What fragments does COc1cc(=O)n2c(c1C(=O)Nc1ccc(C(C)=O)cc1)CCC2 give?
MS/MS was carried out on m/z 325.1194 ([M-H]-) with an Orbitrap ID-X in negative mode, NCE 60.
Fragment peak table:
41.9980 | 10 CNO-
92.0499 | 10 C6H6N-
94.0292 | 57 C5H4NO-
106.0655 | 33 C7H8N-
132.0447 | 8 C8H6NO-
134.0604 | 100 C8H8NO-
148.0396 | 3 C8H6NO2-
149.0473 | 7 C8H7NO2-
